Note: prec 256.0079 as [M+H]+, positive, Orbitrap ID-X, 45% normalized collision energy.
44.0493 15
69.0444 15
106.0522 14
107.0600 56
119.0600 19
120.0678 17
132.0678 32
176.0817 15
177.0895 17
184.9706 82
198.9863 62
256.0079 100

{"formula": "C9H10BrN3O", "precursor_ion": "C9H11BrN3O+", "smiles": "O=C1CN(c2cncc(Br)c2)CCN1"}
